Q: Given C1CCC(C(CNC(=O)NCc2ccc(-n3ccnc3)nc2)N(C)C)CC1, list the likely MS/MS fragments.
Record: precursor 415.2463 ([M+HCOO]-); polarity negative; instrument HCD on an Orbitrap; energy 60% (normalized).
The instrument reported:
44.9980 (100);
67.0300 (6);
144.0569 (18)
